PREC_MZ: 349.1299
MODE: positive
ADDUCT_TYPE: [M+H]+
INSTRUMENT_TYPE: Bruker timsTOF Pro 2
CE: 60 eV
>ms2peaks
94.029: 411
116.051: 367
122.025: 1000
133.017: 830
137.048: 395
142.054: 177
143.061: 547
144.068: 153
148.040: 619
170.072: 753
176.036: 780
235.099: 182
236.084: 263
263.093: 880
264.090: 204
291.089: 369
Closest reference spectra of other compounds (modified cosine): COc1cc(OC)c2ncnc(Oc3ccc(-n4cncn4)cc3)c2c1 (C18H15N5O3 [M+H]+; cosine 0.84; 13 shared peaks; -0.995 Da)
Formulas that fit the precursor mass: C19H16N4O3 (+1.1 ppm), C11H26ClN2O6P (+2.7 ppm), C8H19ClF2N8O3 (-3.0 ppm), C9H17ClF4N8 (+7.3 ppm); 89 CHNOPSFCl formulas within 10 ppm
Write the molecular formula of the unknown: C19H16N4O3
Write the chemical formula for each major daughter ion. 291.089 C16H11N4O2+; 176.036 C9H6NO3+; 143.061 C9H7N2+
Proposed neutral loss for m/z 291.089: C3H6O
Which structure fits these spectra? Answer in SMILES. COc1cc(OC)c2ncnc(Oc3ccc(-n4cccn4)cc3)c2c1
